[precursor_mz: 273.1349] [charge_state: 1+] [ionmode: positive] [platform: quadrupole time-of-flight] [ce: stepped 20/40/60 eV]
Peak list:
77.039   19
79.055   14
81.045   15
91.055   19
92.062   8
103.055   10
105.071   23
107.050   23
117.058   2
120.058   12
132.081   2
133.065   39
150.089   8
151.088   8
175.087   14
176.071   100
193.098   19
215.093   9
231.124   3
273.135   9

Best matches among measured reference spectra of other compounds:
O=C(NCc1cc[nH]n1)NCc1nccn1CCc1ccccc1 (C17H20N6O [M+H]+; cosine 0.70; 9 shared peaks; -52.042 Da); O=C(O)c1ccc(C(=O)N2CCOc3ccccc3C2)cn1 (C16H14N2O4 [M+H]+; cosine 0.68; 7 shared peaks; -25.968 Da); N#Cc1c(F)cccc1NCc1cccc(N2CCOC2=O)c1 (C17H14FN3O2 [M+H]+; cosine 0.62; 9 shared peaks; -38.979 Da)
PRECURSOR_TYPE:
[M+H-CH3OH]+
Formula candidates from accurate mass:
C15H20N4O3 (+1.0 ppm), C13H22F2N4S (+1.7 ppm), C13H19F3N4O (+9.0 ppm); 21 CHNOPSFCl formulas within 10 ppm
Which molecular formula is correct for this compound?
C15H20N4O3
Molecular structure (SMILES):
COCc1ccc(C2CCCN2C(=O)NCc2cc[nH]n2)o1
